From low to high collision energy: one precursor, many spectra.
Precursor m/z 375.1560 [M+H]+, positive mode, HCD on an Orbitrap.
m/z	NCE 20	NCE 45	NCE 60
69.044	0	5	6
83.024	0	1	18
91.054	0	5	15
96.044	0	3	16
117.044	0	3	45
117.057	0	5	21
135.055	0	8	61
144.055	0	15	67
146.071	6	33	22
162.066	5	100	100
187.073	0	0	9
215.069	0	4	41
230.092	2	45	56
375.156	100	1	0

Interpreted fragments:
230.092 C12H12N3O2+, 146.071 C8H8N3+, 144.055 C8H6N3+, 91.054 C7H7+
Formula:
C20H18N6O2
Canonical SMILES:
COc1cccc(-c2cc(NC(=O)c3cccc(-n4cccn4)n3)n(C)n2)c1
